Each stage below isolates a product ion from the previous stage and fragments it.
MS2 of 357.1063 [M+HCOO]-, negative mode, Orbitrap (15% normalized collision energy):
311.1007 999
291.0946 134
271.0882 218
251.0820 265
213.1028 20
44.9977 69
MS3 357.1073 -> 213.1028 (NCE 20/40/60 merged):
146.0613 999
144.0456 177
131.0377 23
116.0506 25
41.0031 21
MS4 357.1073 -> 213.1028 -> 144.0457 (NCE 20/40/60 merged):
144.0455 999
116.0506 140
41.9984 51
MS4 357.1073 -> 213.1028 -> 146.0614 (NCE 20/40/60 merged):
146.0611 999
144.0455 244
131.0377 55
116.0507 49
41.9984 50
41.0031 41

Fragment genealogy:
C16H16F3N2O4- -(C3H3F3O3)-> C13H13N2O- -(C4H7N)-> C9H6NO-
C16H16F3N2O4- -(C3H3F3O3)-> C13H13N2O- -(C4H5N)-> C9H8NO-
1. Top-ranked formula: C15H15F3N2O2
2. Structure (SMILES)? c1ccc2c(c1)OC(C(F)(F)F)C(C(=O)NCCCC#N)C2
